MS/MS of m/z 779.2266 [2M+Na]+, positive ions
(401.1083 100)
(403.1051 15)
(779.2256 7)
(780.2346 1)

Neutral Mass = 378.1184
Formula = C17H22N4O2S2
Instrument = Bruker timsTOF Pro 2
Collision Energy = 20 eV
Ccs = 268.2
